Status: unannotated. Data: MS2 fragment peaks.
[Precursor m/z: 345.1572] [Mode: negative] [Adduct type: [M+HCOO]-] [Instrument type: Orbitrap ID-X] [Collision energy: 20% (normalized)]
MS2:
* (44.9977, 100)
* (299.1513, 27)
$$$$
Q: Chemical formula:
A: C16H20N4O2
Q: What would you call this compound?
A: 5-(1-methyl-1H-pyrazol-4-yl)-N-[(1r,4r)-4-hydroxycyclohexyl]pyridine-3-carboxamide
Q: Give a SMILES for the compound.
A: c1(-c2cncc(C(=O)NC3CCC(O)CC3)c2)cnn(C)c1
